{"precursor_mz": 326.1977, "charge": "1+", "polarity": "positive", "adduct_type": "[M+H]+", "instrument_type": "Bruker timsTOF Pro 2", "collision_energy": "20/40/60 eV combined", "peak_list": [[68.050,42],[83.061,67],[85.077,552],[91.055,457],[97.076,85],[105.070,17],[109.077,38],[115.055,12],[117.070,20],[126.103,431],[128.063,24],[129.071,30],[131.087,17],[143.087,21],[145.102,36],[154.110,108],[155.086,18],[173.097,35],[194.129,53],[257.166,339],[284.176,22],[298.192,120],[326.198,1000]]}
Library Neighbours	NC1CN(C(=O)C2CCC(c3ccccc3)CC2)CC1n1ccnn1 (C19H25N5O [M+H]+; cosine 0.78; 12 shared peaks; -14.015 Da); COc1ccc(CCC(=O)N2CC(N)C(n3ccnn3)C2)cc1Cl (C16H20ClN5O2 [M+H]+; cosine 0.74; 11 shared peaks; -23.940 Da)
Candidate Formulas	C18H23N5O (+0.5 ppm), C18H31NS2 (+1.9 ppm), C10H27N7O3S (+2.5 ppm), C15H24FN5O2 (-3.0 ppm); 21 CHNOPSFCl formulas within 10 ppm
Formula	C18H23N5O
Fragments	257.166 C16H21N2O+, 154.110 C6H12N5+, 109.077 C6H9N2+, 97.076 C5H9N2+, 91.055 C7H7+, 85.077 C4H9N2+, 83.061 C4H7N2+, 68.050 C4H6N+
Diagnostic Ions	91.055 = benzyl/tropylium
Smiles	NC1CN(C(=O)CC2CC(c3ccccc3)C2)CC1n1ccnn1
